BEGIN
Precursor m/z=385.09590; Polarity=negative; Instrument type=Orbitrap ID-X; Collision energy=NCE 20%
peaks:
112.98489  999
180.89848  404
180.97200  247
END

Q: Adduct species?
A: [M+Cl]-
Q: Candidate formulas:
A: C20H18N2O4 (-0.5 ppm), C9H23FN4O7S (-1.9 ppm), C14H24Cl2N4O2 (-3.2 ppm), C16H25F2O2PS (-4.6 ppm); 41 CHNOPSFCl formulas within 5 ppm
Q: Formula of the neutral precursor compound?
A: C20H18N2O4
